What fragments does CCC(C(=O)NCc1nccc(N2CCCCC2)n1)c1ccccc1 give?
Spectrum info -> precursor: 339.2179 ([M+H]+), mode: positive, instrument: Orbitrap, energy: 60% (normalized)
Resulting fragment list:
No., Product m/z, INTENSITY, ion
1, 84.0804, 23, C5H10N+
2, 91.0538, 100, C7H7+
3, 109.0632, 3, C5H7N3+
4, 119.0851, 9, C9H11+
5, 164.1179, 7, C9H14N3+
6, 176.1184, 4, C10H14N3+
7, 177.1260, 18, C10H15N3+
8, 193.1447, 63, C10H17N4+
